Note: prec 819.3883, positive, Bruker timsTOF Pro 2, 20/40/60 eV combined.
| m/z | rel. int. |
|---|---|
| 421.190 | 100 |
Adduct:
[2M+Na]+
What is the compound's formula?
C23H27FN2O3
